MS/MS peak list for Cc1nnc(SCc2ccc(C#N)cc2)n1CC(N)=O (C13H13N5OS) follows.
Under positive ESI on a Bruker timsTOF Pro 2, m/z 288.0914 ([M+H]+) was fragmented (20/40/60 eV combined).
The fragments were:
# m/z (Th),I
89.0393,26
116.0502,100
127.0204,5
128.0280,9
129.0360,4
155.0156,19
172.0421,32
271.0654,3
288.0919,73
CCS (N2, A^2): 166.8
